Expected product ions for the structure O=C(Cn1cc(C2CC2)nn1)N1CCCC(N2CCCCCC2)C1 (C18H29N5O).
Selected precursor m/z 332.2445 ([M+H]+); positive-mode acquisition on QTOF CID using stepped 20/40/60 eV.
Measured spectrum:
(332.2451,100) (C18H30N5O+),(304.2397,16),(276.2082,3),(223.1815,8) (C13H23N2O+),(207.1500,4) (C12H19N2O+),(205.1344,21),(183.1865,13) (C11H23N2+),(177.1397,4) (C11H17N2+),
(151.1362,3) (C10H17N+),(138.1285,11) (C9H16N+),(136.1131,3) (C9H14N+),(112.1127,6) (C7H14N+),(112.0767,5) (C6H10NO+),(100.1127,4) (C6H14N+),(96.0817,6) (C6H10N+),(94.0661,11) (C6H8N+),
(84.0816,21) (C5H10N+),(82.0662,3) (C5H8N+)
